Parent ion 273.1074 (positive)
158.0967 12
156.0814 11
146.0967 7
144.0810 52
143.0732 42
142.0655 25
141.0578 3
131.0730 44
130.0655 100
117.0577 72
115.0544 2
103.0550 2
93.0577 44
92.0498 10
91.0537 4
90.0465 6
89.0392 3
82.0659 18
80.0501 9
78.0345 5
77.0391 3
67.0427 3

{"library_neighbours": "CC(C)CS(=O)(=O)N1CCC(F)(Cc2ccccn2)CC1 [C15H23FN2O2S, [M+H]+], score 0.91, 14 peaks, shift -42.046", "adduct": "[M+H]+", "formula": "C12H17FN2O2S", "groups": "sulfonamide, pyridine, piperidine", "smiles": "S(C)(=O)(=O)N1CCC(F)(Cc2ccccn2)CC1", "instrument": "Bruker timsTOF Pro 2", "collision_energy": "60 eV", "ccs": "151.7"}
